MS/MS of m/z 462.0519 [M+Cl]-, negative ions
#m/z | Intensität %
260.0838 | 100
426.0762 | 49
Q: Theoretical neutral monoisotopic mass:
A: 427.0824
Q: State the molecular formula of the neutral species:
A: C21H18FN3O2S2
Q: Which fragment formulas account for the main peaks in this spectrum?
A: 426.0762 C21H17FN3O2S2-; 260.0838 C13H11FN3O2-
Q: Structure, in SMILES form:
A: C(NC(=O)c1cc(-c2ccc(F)cc2)nn1C)C(O)c1ccc(-c2cccs2)s1
Q: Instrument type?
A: Orbitrap ID-X
Q: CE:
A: NCE 20
